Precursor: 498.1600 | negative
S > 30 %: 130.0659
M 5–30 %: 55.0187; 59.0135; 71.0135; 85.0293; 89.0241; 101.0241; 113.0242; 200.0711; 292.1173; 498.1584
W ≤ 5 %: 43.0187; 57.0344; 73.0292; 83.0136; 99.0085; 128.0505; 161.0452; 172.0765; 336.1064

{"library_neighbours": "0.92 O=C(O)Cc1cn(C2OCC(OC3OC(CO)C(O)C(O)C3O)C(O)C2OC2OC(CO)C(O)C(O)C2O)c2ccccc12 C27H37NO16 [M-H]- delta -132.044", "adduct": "[M-H]-", "formula": "C22H29NO12", "smiles": "O=C(O)Cc1cn(C2OC(CO)C(O)C(O)C2OC2OC(CO)C(O)C(O)C2O)c2ccccc12", "instrument": "Orbitrap ID-X, MSn scans merged into one pseudo-MS2", "collision_energy": "NCE 20/40/45/60 merged"}
